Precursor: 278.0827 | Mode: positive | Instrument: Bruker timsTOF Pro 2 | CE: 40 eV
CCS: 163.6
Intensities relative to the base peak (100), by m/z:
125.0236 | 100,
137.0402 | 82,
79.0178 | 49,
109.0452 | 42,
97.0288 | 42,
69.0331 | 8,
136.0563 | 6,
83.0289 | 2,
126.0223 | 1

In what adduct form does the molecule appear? [M+H]+
Neutral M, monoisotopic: 277.0750
Which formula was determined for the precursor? C14H13FNO4+
Which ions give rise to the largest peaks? 137.0402 C8H6FO+, 136.0563 C8H7FN+, 125.0236 C6H5O3+, 109.0452 C7H6F+, 97.0288 C5H5O2+, 79.0178 C5H3O+, 69.0331 C4H5O+
What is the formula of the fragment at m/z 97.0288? C5H5O2+
Which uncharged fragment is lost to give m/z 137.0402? C6H7NO3
Key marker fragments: 109.0452 = fluorobenzyl
Best-fit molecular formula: C14H12FNO4
Ring/double-bond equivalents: 9
Which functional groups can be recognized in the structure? carboxylic acid, amide, benzene ring, furan, aryl fluoride
Identify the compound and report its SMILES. Cc1cc(F)cc(C(=O)NCc2ccc(C(=O)O)o2)c1
